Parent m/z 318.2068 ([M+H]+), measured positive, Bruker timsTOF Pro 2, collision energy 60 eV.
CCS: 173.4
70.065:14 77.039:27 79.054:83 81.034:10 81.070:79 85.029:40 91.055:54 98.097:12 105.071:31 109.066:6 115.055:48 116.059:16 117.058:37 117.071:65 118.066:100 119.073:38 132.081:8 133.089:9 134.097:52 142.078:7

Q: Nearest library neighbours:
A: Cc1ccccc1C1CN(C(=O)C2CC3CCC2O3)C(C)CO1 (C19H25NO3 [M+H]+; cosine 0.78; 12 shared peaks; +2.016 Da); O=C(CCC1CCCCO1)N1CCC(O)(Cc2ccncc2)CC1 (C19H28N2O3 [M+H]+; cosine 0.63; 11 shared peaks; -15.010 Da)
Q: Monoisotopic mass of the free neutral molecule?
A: 317.1991
Q: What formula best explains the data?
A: C19H27NO3
Q: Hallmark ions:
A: 91.055 = benzyl/tropylium, 77.039 = phenyl
Q: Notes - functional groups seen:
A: amide, benzene ring, morpholine
Q: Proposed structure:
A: Cc1ccccc1C1CN(C(=O)CCC2CCCO2)C(C)CO1
Q: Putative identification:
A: 1-[5-methyl-2-(2-methylphenyl)morpholin-4-yl]-3-(oxolan-2-yl)propan-1-one
